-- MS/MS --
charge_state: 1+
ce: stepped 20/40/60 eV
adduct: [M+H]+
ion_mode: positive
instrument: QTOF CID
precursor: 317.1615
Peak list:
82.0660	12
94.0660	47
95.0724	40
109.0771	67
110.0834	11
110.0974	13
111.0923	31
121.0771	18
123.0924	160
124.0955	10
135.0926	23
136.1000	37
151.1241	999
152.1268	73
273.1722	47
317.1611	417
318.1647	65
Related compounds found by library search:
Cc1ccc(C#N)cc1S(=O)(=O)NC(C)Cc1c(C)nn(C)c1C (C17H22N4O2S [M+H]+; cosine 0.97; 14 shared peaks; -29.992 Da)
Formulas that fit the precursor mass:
C10H26Cl2N6O (-0.9 ppm), C8H22ClFN8O2 (+1.3 ppm), C16H20N4O3 (+2.2 ppm); 36 CHNOPSFCl formulas within 10 ppm
Give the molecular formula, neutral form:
C16H20N4O3
Any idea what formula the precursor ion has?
C16H21N4O3+
Substructure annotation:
carboxylic acid; amide; pyridine; pyrazole
Structure, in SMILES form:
n1c(C)c(CC(C)NC(=O)c2cccc(C(=O)O)n2)c(C)n1C
